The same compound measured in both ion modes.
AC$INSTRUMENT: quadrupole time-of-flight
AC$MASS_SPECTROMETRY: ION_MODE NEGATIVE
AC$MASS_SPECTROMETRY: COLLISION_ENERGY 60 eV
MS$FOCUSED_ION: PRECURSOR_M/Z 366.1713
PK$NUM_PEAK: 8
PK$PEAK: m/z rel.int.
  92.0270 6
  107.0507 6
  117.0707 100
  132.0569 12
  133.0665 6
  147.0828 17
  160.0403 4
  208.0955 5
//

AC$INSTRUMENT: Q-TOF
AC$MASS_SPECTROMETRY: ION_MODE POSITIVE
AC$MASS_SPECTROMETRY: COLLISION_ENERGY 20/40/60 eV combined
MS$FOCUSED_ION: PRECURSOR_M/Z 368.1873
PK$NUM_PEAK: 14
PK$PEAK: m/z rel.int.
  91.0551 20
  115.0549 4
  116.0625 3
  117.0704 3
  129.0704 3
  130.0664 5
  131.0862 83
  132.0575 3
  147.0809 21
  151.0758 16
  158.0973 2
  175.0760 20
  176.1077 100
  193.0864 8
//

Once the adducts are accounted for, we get 367.1786 from 366.1713 as [M-H]-; 367.1800 from 368.1873 as [M+H]+.
1. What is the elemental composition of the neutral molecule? C22H25NO4
2. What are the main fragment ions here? from the [M+H]+ precursor, 176.1077 C11H14NO+; 175.0760 C11H11O2+; 147.0809 C10H11O+; 131.0862 C10H11+; 91.0551 C7H7+
3. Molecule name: 3-(3-methoxyphenyl)-3-[(1,2,3,4-tetrahydronaphthalen-1-yl)formamido]butanoic acid
4. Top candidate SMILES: COc1cccc(C(C)(CC(=O)O)NC(=O)C2CCCc3ccccc32)c1
